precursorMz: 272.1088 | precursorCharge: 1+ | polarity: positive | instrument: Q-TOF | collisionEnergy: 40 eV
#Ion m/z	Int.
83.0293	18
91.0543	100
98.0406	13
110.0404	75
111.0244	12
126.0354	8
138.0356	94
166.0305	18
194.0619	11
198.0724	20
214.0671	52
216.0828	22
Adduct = [M+H-CH3OH]+
Neutral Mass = 303.1271
Precursor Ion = C16H15FNO2+
Fragments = 216.0828 C13H11FNO+, 214.0671 C13H9FNO+, 198.0724 C13H9FN+, 166.0305 C8H5FNO2+, 138.0356 C7H5FNO+, 110.0404 C6H5FN+, 91.0543 C7H7+, 83.0293 C5H4F+
Diagnostic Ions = 91.0543 = benzyl/tropylium
Formula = C17H18FNO3
Rdbe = 9
Groups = amide; methoxy; benzene ring; aryl fluoride
Smiles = CCOc1ccc(F)cc1NC(=O)C(OC)c1ccccc1
